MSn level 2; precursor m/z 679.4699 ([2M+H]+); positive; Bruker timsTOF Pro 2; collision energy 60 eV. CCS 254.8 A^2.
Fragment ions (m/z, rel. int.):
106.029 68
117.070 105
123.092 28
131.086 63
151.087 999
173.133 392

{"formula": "C21H29N3O", "smiles": "CN(C)C(=O)c1ccc(CNC2CC(C)(C)CCc3ccccc32)[nH]1"}
